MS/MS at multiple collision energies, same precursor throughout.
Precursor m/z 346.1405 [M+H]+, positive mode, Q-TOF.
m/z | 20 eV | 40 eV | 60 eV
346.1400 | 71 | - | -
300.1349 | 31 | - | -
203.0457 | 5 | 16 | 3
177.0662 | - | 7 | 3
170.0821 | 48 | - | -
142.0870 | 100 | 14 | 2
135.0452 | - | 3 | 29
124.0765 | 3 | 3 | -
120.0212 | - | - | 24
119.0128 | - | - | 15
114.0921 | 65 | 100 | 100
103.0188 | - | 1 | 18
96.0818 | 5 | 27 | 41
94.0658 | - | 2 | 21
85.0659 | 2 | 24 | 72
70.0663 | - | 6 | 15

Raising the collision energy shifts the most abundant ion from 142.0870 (C7H12NO2+) to 114.0921 (C6H12NO+).
FRAGMENTS: 300.1349 C16H18N3O3+; 203.0457 C10H7N2O3+; 142.0870 C7H12NO2+; 135.0452 C8H7O2+; 120.0212 C5H2N3O+; 119.0128 C7H3O2+; 114.0921 C6H12NO+; 103.0188 C7H3O+
FORMULA: C17H19N3O5
SMILES: c1(-c2ccc(C(=O)OC)cc2)noc(CN2CCCCC(O)C2=O)n1
